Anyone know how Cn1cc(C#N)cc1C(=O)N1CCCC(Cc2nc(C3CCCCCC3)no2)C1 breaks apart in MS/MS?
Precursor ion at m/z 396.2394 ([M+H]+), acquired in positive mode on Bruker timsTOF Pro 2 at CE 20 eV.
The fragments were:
396.241:100[C22H30N5O2+] 165.103:40[C9H13N2O+] 290.188:35[C16H24N3O2+] 139.124:31[C8H15N2+] 258.124:17[C14H16N3O2+] 133.040:14[C7H5N2O+] 126.092:4[C7H12NO+]
Collision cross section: 203.9
